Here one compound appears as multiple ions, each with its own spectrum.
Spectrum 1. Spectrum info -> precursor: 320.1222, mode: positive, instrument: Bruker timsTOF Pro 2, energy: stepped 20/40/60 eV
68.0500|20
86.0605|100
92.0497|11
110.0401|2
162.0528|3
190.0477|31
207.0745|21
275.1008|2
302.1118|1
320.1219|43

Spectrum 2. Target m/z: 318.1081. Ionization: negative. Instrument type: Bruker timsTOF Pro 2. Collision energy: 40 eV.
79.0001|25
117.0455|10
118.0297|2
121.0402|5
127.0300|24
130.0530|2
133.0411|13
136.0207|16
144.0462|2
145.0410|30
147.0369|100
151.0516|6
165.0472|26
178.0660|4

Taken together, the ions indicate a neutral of 319.1149 from 320.1222 as [M+H]+, 319.1154 from 318.1081 as [M-H]-.
FORMULA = C13H16F3N3O3
FRAGMENTS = from the [M-H]- precursor, 165.0472 C8H6FN2O-; 145.0410 C8H5N2O-; 136.0207 C7H3FNO-; 127.0300 C8H3N2-; 79.0001 C2HF2O-
SMILES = O=C(NCc1cccnc1OCC(F)(F)F)C1CC(O)CN1
